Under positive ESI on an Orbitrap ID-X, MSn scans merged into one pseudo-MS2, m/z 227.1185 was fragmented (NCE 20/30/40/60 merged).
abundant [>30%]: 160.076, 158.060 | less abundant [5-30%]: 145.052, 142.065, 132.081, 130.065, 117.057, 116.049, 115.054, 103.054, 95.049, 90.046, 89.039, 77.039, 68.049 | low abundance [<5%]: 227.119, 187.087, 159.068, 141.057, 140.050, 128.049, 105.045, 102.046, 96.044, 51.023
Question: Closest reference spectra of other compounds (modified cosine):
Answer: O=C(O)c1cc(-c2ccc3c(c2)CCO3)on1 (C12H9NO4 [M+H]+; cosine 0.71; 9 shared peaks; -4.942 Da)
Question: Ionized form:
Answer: [M+H]+
Question: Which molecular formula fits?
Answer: C14H14N2O
Question: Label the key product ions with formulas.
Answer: 160.076 C10H10NO+, 158.060 C10H8NO+, 130.065 C9H8N+
Question: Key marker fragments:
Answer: 77.039 = phenyl
Question: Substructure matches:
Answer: phenol, tertiary amine, benzene ring, pyridine, alkyne
Question: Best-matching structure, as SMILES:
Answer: C#CCN(C)Cc1ccc(O)c2ncccc12
